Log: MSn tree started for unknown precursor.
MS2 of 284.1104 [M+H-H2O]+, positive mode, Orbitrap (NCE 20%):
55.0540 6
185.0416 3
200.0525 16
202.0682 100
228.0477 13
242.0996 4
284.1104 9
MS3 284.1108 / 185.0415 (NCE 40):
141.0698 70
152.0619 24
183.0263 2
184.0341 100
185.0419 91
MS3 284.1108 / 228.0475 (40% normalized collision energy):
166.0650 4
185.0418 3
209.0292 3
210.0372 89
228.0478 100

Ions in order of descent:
C17H18NOS+, minus C5H9NO gives C12H9S+
C17H18NOS+, minus C4H8 gives C13H10NOS+
Deduce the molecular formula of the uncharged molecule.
C17H19NO2S
What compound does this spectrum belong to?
2-cyclopropyl-N-{2-hydroxy-2-[4-(thiophen-2-yl)phenyl]ethyl}acetamide
Proposed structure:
O=C(CC1CC1)NCC(O)c1ccc(-c2cccs2)cc1
